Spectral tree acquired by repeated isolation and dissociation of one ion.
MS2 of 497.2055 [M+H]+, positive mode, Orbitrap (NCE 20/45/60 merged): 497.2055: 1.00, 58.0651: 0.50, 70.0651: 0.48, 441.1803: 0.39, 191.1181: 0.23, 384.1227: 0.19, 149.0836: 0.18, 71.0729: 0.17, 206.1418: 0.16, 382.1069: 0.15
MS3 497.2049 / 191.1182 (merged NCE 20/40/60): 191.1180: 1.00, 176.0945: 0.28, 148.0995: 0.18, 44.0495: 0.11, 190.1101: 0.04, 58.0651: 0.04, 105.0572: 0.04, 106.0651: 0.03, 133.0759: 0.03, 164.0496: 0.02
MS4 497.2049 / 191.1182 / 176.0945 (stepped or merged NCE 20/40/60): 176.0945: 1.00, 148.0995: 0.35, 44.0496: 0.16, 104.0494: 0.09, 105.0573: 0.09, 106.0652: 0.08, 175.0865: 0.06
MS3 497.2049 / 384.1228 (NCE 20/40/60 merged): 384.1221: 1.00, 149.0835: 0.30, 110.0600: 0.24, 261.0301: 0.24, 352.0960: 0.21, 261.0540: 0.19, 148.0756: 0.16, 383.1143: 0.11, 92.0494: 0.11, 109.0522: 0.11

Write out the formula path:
C25H30ClN6O3+, minus C14H15ClN4O2 gives C11H15N2O+, minus CH3 gives C10H12N2O+
C25H30ClN6O3+, minus C6H11NO gives C19H19ClN5O2+
formula	C25H29ClN6O3
smiles	CCC(=O)Nc1cccc(Oc2nc(Nc3ccc(N4CCN(C)CC4)cc3OC)ncc2Cl)c1
